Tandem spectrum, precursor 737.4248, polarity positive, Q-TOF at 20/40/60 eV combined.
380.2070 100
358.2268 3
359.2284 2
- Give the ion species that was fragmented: [2M+Na]+
- Neutral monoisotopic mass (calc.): 357.2165
- What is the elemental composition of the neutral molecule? C19H27N5O2
